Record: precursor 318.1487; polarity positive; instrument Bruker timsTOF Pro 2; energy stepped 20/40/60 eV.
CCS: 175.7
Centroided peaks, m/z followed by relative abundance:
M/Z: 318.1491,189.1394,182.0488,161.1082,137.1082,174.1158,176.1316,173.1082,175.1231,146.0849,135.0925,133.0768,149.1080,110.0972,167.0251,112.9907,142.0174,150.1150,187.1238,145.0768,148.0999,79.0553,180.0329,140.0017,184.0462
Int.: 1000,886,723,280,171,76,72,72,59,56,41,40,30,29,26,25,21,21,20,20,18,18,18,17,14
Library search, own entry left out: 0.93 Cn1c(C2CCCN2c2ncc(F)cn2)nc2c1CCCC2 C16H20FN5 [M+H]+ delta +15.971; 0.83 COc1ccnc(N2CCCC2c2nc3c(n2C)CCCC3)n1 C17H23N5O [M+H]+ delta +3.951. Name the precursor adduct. [M+H]+. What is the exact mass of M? 317.1407. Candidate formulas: C10H24FN3O5S (-2.0 ppm), C16H20ClN5 (+2.2 ppm), C8H18F3N7O3 (-2.8 ppm), C13H23F4NOS (-7.0 ppm); 42 CHNOPSFCl formulas within 10 ppm. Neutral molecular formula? C16H20ClN5. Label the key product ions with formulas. 189.1394 C12H17N2+; 182.0488 C8H9ClN3+; 176.1316 C11H16N2+; 175.1231 C11H15N2+; 174.1158 C11H14N2+; 173.1082 C11H13N2+; 161.1082 C10H13N2+; 137.1082 C8H13N2+. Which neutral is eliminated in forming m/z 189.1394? C4H4ClN3. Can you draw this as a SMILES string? Cn1c(C2CCCN2c2ncc(Cl)cn2)nc2c1CCCC2. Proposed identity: 2-[1-(5-chloropyrimidin-2-yl)pyrrolidin-2-yl]-1-methyl-4,5,6,7-tetrahydro-1H-1,3-benzodiazole.
